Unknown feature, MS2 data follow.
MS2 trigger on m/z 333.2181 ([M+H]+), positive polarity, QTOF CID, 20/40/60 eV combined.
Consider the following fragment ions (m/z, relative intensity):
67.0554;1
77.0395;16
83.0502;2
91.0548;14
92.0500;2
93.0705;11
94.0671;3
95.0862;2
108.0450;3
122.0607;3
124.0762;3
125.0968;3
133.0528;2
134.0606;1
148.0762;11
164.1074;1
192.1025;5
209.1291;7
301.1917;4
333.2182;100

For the [M+H]+ case the neutral comes to 333.2181 - 1.0073 = 332.2108 Da.
19 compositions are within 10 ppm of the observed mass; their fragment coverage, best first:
C12H25FN8O2 +7.1 ppm, 79%
C19H28N2O3 +2.5 ppm, 77%
C13H29N6O2P +5.6 ppm, 76%
Tied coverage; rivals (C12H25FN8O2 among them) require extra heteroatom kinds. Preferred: C19H28N2O3, +2.5 ppm, RDBE 7.
Peak-by-peak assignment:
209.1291 C11H17N2O2+, loss of C8H12O
148.0762 C9H10NO+, loss of C10H19NO2
93.0705 C7H9+, loss of C12H20N2O3
91.0548 C7H7+, loss of C12H22N2O3
77.0395 C6H5+, loss of C13H24N2O3
Cleavage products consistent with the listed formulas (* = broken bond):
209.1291 *NCc1ccncc1OCC1CCOC1
93.0705 *C1CC(*)C12CCC2
91.0548 *C1CC(*)C12CCC2
Formula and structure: C19H28N2O3; COC1CC(NCc2ccncc2OCC2CCOC2)C12CCC2
